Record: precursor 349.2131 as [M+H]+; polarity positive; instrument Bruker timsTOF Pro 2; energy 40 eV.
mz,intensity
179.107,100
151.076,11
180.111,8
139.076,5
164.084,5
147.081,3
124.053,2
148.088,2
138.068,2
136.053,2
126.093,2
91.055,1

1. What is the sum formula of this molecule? C19H28N2O4
2. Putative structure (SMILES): COc1ccc(C(C)(C)C(=O)NC2CCC(=O)NC2(C)C)cc1OC
